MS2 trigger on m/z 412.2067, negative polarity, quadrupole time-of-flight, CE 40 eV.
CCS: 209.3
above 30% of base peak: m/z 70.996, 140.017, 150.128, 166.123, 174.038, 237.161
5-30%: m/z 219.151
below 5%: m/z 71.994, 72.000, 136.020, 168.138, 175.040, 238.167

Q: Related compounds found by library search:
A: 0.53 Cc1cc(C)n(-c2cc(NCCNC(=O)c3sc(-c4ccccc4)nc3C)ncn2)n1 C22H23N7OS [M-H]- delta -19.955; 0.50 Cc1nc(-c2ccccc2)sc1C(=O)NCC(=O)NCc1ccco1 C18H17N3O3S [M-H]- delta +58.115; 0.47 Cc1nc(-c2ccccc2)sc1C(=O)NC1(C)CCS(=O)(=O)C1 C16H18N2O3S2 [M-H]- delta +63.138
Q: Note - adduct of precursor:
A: [M-H]-
Q: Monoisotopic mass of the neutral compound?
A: 413.2137
Q: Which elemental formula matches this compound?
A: C23H31N3O2S
Q: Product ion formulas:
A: 237.161 C13H21N2O2-, 219.151 C13H19N2O-, 174.038 C10H8NS-, 166.123 C10H16NO-, 150.128 C10H16N-
Q: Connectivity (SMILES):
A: Cc1nc(-c2ccccc2)sc1C(C)NC(=O)N1CC(O)CC1C1CCCCC1
